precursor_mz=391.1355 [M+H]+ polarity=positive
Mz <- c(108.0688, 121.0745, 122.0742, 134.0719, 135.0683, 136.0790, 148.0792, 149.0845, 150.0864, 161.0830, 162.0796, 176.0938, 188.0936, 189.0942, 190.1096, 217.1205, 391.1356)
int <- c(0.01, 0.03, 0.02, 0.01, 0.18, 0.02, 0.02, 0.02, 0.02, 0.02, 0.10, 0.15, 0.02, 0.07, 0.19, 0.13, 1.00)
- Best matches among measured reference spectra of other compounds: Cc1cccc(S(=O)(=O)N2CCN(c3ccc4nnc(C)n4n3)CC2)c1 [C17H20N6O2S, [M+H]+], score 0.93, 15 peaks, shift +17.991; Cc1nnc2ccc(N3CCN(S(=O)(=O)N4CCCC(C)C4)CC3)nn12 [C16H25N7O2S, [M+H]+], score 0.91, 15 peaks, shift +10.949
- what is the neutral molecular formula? C17H19FN6O2S
- Identify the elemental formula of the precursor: C17H20FN6O2S+
- Structure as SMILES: Cc1cccc(S(=O)(=O)N2CCN(c3ccc4nnc(C)n4n3)CC2)c1F
- MS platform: Bruker timsTOF Pro 2
- CE: stepped 20/40/60 eV
- CCS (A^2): 183.6
